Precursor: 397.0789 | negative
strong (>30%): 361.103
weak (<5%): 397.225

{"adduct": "[M+Cl]-", "formula": "C18H19FN2O3S", "fragments": "361.103 C18H18FN2O3S-", "rdbe": "10", "groups": "amide; sulfonamide; benzene ring; pyrrolidine; aryl fluoride", "name": "4-fluoro-3-methyl-N-[4-(pyrrolidine-1-sulfonyl)phenyl]benzamide", "smiles": "Cc1cc(C(=O)Nc2ccc(S(=O)(=O)N3CCCC3)cc2)ccc1F", "instrument": "Orbitrap ID-X", "collision_energy": "NCE 15%"}
